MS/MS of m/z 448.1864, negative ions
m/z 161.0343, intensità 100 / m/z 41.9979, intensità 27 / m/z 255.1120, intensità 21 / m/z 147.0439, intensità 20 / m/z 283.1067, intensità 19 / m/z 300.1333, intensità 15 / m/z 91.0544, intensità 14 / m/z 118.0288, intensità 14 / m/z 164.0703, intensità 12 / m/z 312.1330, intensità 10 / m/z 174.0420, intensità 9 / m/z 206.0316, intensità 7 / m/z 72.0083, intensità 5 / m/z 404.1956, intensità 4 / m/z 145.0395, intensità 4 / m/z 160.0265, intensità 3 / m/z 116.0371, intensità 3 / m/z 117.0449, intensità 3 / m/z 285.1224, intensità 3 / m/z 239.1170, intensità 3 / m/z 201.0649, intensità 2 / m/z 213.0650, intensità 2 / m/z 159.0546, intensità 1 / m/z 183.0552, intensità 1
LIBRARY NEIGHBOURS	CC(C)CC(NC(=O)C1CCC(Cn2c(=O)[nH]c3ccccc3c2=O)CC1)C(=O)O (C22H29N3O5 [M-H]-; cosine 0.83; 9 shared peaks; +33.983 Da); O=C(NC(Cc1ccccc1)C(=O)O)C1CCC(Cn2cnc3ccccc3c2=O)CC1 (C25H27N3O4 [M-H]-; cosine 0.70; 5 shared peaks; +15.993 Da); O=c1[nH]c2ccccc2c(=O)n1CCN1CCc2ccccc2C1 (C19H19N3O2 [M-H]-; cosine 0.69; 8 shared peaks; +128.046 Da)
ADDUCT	[M-H]-
NEUTRAL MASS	449.1951
FORMULA	C25H27N3O5
FRAGMENTS	312.1330 C17H18N3O3-; 300.1333 C16H18N3O3-; 283.1067 C16H15N2O3-; 255.1120 C15H15N2O2-; 164.0703 C9H10NO2-; 161.0343 C8H5N2O2-; 91.0544 C7H7-; 41.9979 CNO-
SMILES	O=C(NC(Cc1ccccc1)C(=O)O)C1CCC(Cn2c(=O)[nH]c3ccccc3c2=O)CC1
INSTRUMENT	Orbitrap ID-X
COLLISION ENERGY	60% (normalized)
